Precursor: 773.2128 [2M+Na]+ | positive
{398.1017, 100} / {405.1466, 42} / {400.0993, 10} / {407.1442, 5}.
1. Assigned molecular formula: C17H20F3NO3S
2. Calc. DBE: 7
3. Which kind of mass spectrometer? Bruker timsTOF Pro 2
4. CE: 40 eV
5. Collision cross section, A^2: 260.8
